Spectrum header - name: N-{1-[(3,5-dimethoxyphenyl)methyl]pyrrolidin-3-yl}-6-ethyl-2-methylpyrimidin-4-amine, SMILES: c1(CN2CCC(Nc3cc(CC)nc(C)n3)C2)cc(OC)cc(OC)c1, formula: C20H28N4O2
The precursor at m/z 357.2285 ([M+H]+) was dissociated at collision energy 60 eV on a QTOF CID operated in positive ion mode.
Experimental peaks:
large, above 30% of base peak: 77.0392 91.0548 121.0660 151.0757
medium, 5-30%: 108.0572 123.0880 138.1030 164.1186
Collision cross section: 192.2
